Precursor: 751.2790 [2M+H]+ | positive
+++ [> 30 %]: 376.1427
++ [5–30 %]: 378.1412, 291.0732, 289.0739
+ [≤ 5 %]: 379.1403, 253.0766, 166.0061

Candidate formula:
C19H22ClN3O3
Which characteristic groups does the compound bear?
amide; aniline nitrogen; benzene ring; morpholine; aryl chloride
In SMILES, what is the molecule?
O=C(c1ccc(NCc2noc3c2CCCC3)cc1Cl)N1CCOCC1
Instrument:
Bruker timsTOF Pro 2
Which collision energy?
20/40/60 eV combined
Collision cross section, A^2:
268.4
